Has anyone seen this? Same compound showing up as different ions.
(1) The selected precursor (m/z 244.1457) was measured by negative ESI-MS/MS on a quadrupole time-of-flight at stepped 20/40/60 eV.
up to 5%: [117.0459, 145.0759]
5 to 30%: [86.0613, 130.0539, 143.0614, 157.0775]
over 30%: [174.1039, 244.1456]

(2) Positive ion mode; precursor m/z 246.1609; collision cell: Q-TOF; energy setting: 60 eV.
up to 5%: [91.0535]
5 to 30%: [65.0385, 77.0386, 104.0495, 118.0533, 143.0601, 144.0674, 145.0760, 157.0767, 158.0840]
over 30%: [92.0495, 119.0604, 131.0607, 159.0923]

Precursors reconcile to 245.1530 from 244.1457 as [M-H]-; 245.1536 from 246.1609 as [M+H]+.
Question: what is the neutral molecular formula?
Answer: C14H19N3O
Question: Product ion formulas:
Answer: from the [M+H]+ precursor, 159.0923 C10H11N2+, 145.0760 C9H9N2+, 131.0607 C8H7N2+, 119.0604 C7H7N2+, 92.0495 C6H6N+
Question: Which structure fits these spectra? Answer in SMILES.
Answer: CC(C)C(=O)NCCCc1nc2ccccc2[nH]1
Question: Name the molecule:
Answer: N-[3-(1H-1,3-benzodiazol-2-yl)propyl]-2-methylpropanamide
